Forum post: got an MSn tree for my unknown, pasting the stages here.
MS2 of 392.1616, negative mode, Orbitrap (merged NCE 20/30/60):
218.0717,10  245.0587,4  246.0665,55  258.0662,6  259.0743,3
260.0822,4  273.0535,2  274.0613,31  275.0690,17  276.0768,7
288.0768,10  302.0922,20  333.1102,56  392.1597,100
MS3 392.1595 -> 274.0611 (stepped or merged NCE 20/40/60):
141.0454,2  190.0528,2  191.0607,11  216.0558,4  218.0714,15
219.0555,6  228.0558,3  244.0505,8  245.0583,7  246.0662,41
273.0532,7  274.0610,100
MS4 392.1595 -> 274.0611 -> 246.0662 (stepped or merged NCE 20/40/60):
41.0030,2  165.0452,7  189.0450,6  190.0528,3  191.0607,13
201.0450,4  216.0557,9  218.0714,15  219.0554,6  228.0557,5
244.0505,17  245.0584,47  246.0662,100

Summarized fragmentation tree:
C22H22N3O4- -(C6H14O2)-> C16H8N3O2- -(CO)-> C15H8N3O-
Adduct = [M-H]-
Formula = C22H23N3O4
Name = Erlotinib
Smiles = C(COC)Oc1cc2c(Nc3cccc(C#C)c3)ncnc2cc1OCCOC
